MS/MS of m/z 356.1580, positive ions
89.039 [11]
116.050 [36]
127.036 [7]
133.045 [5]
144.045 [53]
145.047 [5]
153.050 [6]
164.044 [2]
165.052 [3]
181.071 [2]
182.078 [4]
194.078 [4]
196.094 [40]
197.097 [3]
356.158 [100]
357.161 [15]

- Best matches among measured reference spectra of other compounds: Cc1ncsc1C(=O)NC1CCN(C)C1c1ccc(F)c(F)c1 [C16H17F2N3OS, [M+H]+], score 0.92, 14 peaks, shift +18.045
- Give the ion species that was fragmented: [M+H]+
- Possible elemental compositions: C20H19F2N3O (+3.1 ppm), C17H26ClN3OS (+6.2 ppm), C11H22F5N3O4 (-6.5 ppm); 57 CHNOPSFCl formulas within 10 ppm
- Neutral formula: C20H19F2N3O
- Tentative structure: Cc1cc(C#N)ccc1C(=O)NC1CCN(C)C1c1ccc(F)c(F)c1
- Which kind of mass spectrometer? Bruker timsTOF Pro 2
- Collision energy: stepped 20/40/60 eV
- Collision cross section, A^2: 191.9
